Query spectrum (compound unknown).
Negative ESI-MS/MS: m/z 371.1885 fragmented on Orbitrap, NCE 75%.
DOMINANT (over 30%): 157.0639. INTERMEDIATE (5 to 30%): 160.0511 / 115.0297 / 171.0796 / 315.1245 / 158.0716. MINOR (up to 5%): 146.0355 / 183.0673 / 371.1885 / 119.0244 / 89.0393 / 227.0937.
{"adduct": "[M-H]-", "neutral_mass": "372.1950", "precursor_ion": "C23H23N4O-", "fragments": "315.1245 C19H15N4O-; 183.0673 C10H7N4-; 158.0716 C9H8N3-; 157.0639 C9H7N3-", "formula": "C23H24N4O", "rdbe": "14", "groups": "amide, benzene ring, piperidine, pyrrolidine", "smiles": "Cc1nc(-c2ccc(C(=O)N3C4CCC3CC(c3ccccc3)C4)cc2)n[nH]1"}
